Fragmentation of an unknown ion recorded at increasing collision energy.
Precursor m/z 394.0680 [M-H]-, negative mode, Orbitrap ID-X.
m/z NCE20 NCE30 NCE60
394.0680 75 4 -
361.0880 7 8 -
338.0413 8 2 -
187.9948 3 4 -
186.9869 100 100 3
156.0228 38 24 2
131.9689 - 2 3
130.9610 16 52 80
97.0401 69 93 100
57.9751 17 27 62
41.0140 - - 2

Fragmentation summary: 156.0228 C5H6N3OS-. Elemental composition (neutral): C20H17N3O2S2. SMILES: CCC(=O)Nc1nnc(SCC(=O)c2ccc3c(c2)Cc2ccccc2-3)s1.
